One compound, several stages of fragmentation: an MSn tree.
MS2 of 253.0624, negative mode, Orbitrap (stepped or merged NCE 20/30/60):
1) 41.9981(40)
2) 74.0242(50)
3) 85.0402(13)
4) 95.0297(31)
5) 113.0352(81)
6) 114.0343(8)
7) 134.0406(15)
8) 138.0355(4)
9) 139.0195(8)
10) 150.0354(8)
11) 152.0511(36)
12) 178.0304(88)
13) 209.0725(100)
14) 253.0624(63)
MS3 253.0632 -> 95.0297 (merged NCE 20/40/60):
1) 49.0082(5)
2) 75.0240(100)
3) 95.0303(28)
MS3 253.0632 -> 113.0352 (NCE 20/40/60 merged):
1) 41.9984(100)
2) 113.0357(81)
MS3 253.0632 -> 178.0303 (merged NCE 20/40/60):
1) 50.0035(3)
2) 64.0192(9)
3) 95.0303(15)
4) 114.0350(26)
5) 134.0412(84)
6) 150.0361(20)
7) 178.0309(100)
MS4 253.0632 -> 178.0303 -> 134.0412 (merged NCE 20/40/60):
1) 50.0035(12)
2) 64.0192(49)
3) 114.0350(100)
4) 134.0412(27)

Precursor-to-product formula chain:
C11H10FN2O4- -(C5H6N2O4)-> C6H4F-
C11H10FN2O4- -(C7H5FO2)-> C4H5N2O2-
C11H10FN2O4- -(C2H5NO2)-> C9H5FNO2- -(CO2)-> C8H5FN-
- Ion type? [M-H]-
- Which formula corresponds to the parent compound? C11H11FN2O4
- In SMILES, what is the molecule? O=C(O)CNC(=O)CNC(=O)c1ccc(F)cc1
